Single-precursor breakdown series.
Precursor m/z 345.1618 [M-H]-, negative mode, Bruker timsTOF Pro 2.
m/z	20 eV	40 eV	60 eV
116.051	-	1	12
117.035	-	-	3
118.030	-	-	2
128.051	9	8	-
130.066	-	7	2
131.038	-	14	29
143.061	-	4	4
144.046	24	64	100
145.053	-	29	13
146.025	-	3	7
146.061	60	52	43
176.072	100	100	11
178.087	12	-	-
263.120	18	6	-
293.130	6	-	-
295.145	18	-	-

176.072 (C10H10NO2-) dominates at low energy and 144.046 (C9H6NO-) at high energy.
fragments	295.145 C18H19N2O2-, 263.120 C17H15N2O-, 178.087 C10H12NO2-, 176.072 C10H10NO2-, 146.061 C9H8NO-, 145.053 C9H7NO-, 144.046 C9H6NO-, 116.051 C8H6N-
formula	C19H23FN2O3
smiles	c1ncccc1CC(CO)CNC(=O)C(C)(OC)c1ccccc1F
